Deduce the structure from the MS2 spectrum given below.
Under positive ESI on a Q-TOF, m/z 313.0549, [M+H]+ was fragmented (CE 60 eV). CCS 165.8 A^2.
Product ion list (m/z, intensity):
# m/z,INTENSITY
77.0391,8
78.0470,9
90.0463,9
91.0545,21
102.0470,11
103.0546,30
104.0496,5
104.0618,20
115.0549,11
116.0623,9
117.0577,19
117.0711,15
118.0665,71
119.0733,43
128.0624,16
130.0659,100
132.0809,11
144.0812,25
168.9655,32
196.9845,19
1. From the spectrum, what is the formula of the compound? C13H17BrN2O2
2. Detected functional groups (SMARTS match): urea; benzene ring; morpholine; aryl bromide
3. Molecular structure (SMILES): CCNC(=O)N1CCOC(c2cccc(Br)c2)C1
